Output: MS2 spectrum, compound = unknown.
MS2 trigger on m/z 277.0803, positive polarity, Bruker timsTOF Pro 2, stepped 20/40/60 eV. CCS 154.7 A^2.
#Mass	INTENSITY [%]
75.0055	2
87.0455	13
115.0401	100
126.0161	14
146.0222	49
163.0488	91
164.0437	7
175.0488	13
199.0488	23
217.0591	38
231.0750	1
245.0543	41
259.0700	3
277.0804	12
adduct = [M+H]+
neutral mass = 276.0722
precursor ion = C11H12F3N2O3+
fragments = 245.0543 C10H8F3N2O2+, 217.0591 C9H8F3N2O+, 163.0488 C6H6F3N2+, 146.0222 C6H3F3N+, 115.0401 C5H7O3+
formula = C11H11F3N2O3
rdbe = 6
smiles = COC(=O)CCC(=O)Nc1cc(C(F)(F)F)ccn1
